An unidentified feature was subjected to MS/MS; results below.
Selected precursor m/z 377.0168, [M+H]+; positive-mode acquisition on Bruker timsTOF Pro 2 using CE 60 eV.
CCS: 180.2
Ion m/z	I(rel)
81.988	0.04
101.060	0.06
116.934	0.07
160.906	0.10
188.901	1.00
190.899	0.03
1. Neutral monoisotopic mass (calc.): 376.0092
2. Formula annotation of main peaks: 188.901 C5H2BrOS+, 160.906 C4H2BrS+, 101.060 C5H9O2+, 81.988 C4H2S+
3. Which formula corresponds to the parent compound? C13H17BrN2O4S
4. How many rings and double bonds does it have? 6
5. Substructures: ester; amide; methoxy; thiophene; aryl bromide
6. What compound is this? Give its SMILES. COC(=O)CCCNC(=O)C(C)NC(=O)c1ccc(Br)s1
